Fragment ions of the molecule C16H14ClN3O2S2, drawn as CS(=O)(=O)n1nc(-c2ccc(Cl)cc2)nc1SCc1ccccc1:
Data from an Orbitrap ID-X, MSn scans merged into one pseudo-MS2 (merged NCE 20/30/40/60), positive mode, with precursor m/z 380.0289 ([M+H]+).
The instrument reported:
41.039 2
51.023 4
63.023 4
65.038 37
91.054 100 C7H7+
301.043 2 C15H12ClN3S+
302.051 22 C15H13ClN3S+
380.029 3 C16H15ClN3O2S2+
